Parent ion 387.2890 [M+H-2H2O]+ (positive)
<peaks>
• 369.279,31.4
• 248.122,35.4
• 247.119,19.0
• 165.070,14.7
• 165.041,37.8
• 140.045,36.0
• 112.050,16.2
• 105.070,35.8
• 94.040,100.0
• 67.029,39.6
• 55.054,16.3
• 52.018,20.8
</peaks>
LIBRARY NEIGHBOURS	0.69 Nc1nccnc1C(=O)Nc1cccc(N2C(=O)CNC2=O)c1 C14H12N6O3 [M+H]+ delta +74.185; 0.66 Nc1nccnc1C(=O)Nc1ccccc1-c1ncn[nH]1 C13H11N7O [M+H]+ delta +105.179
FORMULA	C25H42O5
FRAGMENTS	369.279 C25H37O2+; 105.070 C8H9+; 55.054 C4H7+
NP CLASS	Terpenoids; Steroids; Cholane steroids
GROUPS	ester, alcohol, methoxy, steroid-type tetracycle
SMILES	COC(=O)CCC(C)C1CCC2C3C(O)CC4CC(O)CCC4(C)C3CC(O)C12C
NAME	Methyl cholate
INSTRUMENT	Orbitrap ID-X, MSn scans merged into one pseudo-MS2
COLLISION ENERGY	stepped or merged NCE 20/30/40/60
